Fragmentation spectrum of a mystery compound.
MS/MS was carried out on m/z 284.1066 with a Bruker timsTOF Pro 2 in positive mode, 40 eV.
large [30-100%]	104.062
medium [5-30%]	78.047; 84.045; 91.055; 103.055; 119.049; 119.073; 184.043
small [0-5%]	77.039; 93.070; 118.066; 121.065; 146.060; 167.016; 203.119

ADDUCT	[M+H]+
PRECURSOR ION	C12H18N3O3S+
DIAGNOSTIC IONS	91.055 = benzyl/tropylium, 77.039 = phenyl
FORMULA	C12H17N3O3S
SMILES	NS(=O)(=O)Cc1ccc(CNC(=O)N2CCC2)cc1
